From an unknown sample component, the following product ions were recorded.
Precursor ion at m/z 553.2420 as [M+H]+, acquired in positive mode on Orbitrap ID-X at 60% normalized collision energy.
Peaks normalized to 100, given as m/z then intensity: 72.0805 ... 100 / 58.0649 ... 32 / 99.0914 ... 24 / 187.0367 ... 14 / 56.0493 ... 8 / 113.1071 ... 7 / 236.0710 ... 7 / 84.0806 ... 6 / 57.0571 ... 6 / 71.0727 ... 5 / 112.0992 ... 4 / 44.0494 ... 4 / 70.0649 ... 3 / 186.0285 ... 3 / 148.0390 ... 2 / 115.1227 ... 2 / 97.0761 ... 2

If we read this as [M+H]+, the neutral should be 553.2420 - 1.0073 = 552.2347 Da.
Formula: C30H31F3N4O3, -0.2 ppm, RDBE 16 (one of 224 candidates at 5 ppm).
Proposed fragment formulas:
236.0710 C15H10NO2+, loss of C15H22F3N3O
187.0367 C9H6F3O+, loss of C21H26N4O2
113.1071 C6H13N2+, loss of C24H19F3N2O3
99.0914 C5H11N2+, loss of C25H21F3N2O3
84.0806 C5H10N+, loss of C25H22F3N3O3
72.0805 C4H10N+, loss of C26H22F3N3O3
58.0649 C3H8N+, loss of C27H24F3N3O3
57.0571 C3H7N+, loss of C27H25F3N3O3
56.0493 C3H6N+, loss of C27H26F3N3O3
Which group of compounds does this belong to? Benzenoids > Benzene and substituted derivatives > Anilides
Solution: DDR1-IN-1 (C30H31F3N4O3), SMILES CCN1CCN(Cc2ccc(C(=O)Nc3ccc(C)c(Oc4ccc5c(c4)CC(=O)N5)c3)cc2C(F)(F)F)CC1.
